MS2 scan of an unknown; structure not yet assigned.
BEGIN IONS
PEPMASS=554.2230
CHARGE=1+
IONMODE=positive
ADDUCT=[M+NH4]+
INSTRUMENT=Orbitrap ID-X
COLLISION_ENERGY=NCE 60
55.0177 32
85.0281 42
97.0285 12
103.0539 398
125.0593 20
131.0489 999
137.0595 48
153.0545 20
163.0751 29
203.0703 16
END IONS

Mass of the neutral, [M+NH4]+ basis: 554.2230 - 18.0338 = 536.1892 Da
For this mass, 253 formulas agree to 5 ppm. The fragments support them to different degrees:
C20H25FN10O7 0.0 ppm, 100%
C24H34F2O9S 0.0 ppm, 100%
C26H32O12 -0.4 ppm, 100%
C22H28F4N4O7 -0.4 ppm, 100%
Result: C26H32O12 (-0.4 ppm, RDBE 11). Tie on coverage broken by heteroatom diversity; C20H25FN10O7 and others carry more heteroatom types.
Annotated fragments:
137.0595 C8H9O2+, loss of C18H27NO10
131.0489 C9H7O+, loss of C17H29NO11
103.0539 C8H7+, loss of C18H29NO12
85.0281 C4H5O2+, loss of C22H31NO10
55.0177 C3H3O+, loss of C23H33NO11
Cleaved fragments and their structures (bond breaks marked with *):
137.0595 *C(*)c1ccc(O)c(OC)c1
Answer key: 8-Hydroxypinoresinol 4'-glucoside (C26H32O12); SMILES COc1cc(C2OCC3C(c4ccc(OC5OC(CO)C(O)C(O)C5O)c(OC)c4)OCC23O)ccc1O
Which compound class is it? Lignans, neolignans and related compounds > Lignan glycosides
